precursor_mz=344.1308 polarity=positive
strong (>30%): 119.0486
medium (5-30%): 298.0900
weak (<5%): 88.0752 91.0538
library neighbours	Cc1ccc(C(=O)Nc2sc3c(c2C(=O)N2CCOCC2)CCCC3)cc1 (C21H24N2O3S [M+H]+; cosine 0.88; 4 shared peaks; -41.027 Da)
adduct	[M+H]+
neutral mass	343.1242
candidate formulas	C11H25N3O5S2 (-0.1 ppm), C13H22N5O2PS (+1.0 ppm), C19H21NO3S (-2.0 ppm), C12H27ClN3O2PS (-4.3 ppm); 34 CHNOPSFCl formulas within 5 ppm
formula	C19H21NO3S
fragments	298.0900 C17H16NO2S+, 119.0486 C8H7O+
neutral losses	C2H6O (ethanol) to 298.0900
smiles	O=C(Nc1sc2c(c1C(=O)OCC)CCCC2)c1cccc(C)c1
name	ethyl 2-[(3-methylbenzoyl)amino]-4,5,6,7-tetrahydro-1-benzothiophene-3-carboxylate
instrument	Orbitrap ID-X
collision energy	NCE 30
